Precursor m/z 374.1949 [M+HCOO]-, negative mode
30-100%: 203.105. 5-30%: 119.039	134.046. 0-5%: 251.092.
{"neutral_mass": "329.1964", "candidate_formulas": "C16H23N7O (+0.9 ppm), C11H23F4N7 (+4.8 ppm), C16H28FN3OS (+9.1 ppm); 22 CHNOPSFCl formulas within 10 ppm", "formula": "C16H23N7O", "smiles": "O=C(NC1CCCCC1)N1CCN(c2ccc3nncn3n2)CC1", "instrument": "Bruker timsTOF Pro 2", "collision_energy": "40 eV", "ccs": "197.8"}
